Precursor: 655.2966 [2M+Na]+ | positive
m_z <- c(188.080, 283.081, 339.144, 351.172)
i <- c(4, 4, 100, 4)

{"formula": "C16H20N4O3", "fragments": "283.081 C12H12N4NaO3+, 188.080 C8H11N3NaO+", "groups": "amide, urea, benzene ring", "smiles": "CCC(C)c1cc(C(=O)Nc2cccc(NC(=O)NC)c2)on1", "instrument": "Bruker timsTOF Pro 2", "collision_energy": "40 eV", "ccs": "253.5"}
